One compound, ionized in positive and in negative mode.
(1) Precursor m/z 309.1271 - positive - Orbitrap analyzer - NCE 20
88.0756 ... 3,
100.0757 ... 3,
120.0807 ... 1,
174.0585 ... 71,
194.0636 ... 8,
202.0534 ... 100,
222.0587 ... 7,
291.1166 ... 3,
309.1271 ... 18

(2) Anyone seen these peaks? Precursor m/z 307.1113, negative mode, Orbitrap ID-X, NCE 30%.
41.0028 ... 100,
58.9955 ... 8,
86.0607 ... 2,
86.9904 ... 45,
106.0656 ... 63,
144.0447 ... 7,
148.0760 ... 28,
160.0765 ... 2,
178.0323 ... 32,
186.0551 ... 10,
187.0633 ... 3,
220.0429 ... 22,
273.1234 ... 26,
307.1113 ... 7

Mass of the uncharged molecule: 308.1198 from 309.1271 as [M+H]+; 308.1186 from 307.1113 as [M-H]-.
Formula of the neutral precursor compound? C15H20N2O3S. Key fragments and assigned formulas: from the [M+H]+ precursor, 222.0587 C11H12NO2S+, 202.0534 C8H12NO3S+, 194.0636 C10H12NOS+, 174.0585 C7H12NO2S+, 88.0756 C4H10NO+. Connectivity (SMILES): Cc1ccc(NC(=O)CSCC(=O)N2CCOCC2)cc1.
